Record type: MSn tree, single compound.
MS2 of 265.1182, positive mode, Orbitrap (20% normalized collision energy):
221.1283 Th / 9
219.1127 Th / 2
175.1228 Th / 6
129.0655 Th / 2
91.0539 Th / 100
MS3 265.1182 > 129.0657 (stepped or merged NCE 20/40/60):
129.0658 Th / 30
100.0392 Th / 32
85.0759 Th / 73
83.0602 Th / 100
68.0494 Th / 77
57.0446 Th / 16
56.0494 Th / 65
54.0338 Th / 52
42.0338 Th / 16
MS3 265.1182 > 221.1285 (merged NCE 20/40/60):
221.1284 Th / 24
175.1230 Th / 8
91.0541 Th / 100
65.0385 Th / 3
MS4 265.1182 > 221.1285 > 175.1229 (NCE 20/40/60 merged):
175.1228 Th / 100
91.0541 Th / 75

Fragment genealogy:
C13H17N2O4+ -(C8H8O2)-> C5H9N2O2+
C13H17N2O4+ -(CO2)-> C12H17N2O2+ -(CH2O2)-> C11H15N2+
ADDUCT	[M+H]+
FORMULA	C13H16N2O4
SMILES	O=C(O)C1CN(C(=O)OCc2ccccc2)CCN1
